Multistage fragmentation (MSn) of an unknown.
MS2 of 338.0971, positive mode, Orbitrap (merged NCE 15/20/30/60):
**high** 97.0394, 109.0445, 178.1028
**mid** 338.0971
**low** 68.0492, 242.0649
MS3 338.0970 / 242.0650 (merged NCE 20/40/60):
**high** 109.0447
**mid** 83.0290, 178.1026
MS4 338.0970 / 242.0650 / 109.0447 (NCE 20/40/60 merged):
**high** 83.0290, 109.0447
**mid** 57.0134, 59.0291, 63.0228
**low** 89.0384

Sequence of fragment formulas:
C15H17FN3O3S+, minus C4H4N2O gives C11H13FNO2S+, minus C4H7NO2S gives C7H6F+
{"adduct": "[M+H]+", "formula": "C15H16FN3O3S", "smiles": "O=S(=O)(Cc1cccc(F)c1)N1CCC(Oc2cccnn2)C1"}
